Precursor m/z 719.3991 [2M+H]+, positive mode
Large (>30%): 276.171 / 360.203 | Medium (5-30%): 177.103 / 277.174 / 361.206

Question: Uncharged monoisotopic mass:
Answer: 359.1957
Question: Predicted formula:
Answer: C18H25N5O3
Question: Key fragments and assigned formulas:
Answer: 360.203 C18H26N5O3+, 276.171 C15H22N3O2+, 177.103 C10H13N2O+
Question: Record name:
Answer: 2-[(2R,4R)-1-(3-cyclohexyl-1H-pyrazole-5-carbonyl)-4-methoxypyrrolidin-2-yl]-5-methyl-1,3,4-oxadiazole
Question: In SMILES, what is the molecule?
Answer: COC1CC(c2nnc(C)o2)N(C(=O)c2cc(C3CCCCC3)n[nH]2)C1
Question: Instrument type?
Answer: Bruker timsTOF Pro 2
Question: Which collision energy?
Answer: 40 eV
Question: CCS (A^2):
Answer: 267.9
